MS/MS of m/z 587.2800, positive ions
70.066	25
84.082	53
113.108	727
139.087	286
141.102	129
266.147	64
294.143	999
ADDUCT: [2M+H]+
FORMULA: C12H18F3N3O2
RDBE: 4
GROUPS: lactam, urea, piperazine, trifluoromethyl
SMILES: CC(CC(F)(F)F)NC(=O)N1CCN(C2CC2)C(=O)C1
INSTRUMENT: Bruker timsTOF Pro 2
COLLISION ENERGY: 20/40/60 eV combined
CCS: 223.9
